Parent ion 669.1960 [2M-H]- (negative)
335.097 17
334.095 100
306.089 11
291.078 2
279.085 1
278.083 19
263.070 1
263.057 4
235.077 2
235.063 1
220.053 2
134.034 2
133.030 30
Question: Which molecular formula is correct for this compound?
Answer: C17H13N5O3
Question: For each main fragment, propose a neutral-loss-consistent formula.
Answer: 334.095 C17H12N5O3-; 133.030 C8H5O2-
Question: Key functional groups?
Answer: amide, methoxy, benzene ring, furan
Question: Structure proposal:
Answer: c1ccc(-c2nnn[nH]2)cc1NC(=O)c1cc2cccc(OC)c2o1
Question: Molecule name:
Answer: 7-methoxy-N-[3-(1H-1,2,3,4-tetrazol-5-yl)phenyl]-1-benzofuran-2-carboxamide
Question: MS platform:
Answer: Bruker timsTOF Pro 2
Question: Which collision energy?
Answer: 20/40/60 eV combined
Question: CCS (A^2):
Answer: 260.2
